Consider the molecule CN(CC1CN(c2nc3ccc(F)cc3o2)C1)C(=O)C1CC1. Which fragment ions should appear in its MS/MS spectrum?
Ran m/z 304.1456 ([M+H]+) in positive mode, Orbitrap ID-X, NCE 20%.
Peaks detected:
69.0334 / 3 (C4H5O+);
152.1069 / 13 (C9H14NO+);
205.0772 / 4 (C11H10FN2O+);
236.1195 / 46 (C12H15FN3O+);
304.1458 / 100 (C16H19FN3O2+)
